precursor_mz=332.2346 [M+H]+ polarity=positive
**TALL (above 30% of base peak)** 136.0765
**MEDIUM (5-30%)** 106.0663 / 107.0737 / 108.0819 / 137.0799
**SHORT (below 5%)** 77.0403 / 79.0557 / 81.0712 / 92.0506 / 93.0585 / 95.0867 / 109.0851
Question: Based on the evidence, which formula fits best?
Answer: C19H29N3O2
Question: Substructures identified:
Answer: urea; pyridine
Question: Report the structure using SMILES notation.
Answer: Cc1ccc(CNC(=O)NC2CCCCC23CCCC3)c(=O)n1C
Question: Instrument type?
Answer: Bruker timsTOF Pro 2
Question: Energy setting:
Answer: 60 eV
